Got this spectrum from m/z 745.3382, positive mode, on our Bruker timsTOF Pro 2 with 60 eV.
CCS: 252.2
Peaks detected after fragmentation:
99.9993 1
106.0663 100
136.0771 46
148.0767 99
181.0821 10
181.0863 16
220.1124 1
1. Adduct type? [2M+H]+
2. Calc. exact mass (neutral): 372.1649
3. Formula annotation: C21H22F2N2O2
4. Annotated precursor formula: C42H45F4N4O4+
5. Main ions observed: 181.0821 C11H11F2+
6. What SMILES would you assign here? CC(=O)Nc1ccc(CNC(=O)C2(c3cc(F)cc(F)c3)CCCC2)cc1
